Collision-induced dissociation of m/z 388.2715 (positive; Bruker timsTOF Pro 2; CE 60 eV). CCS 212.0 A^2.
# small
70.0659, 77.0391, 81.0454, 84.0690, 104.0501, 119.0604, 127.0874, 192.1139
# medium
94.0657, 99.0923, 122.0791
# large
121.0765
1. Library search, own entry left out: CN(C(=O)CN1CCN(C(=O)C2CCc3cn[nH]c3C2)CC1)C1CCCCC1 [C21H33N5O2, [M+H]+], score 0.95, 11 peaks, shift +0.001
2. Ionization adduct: [M+H]+
3. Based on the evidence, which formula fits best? C21H33N5O2
4. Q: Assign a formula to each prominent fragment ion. 127.0874 C6H11N2O+; 121.0765 C7H9N2+; 99.0923 C5H11N2+; 94.0657 C6H8N+
5. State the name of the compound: N-cyclohexyl-N-methyl-2-[4-(4,5,6,7-tetrahydro-1H-indazole-5-carbonyl)piperazin-1-yl]acetamide
6. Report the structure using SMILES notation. CN(C(=O)CN1CCN(C(=O)C2CCc3[nH]ncc3C2)CC1)C1CCCCC1
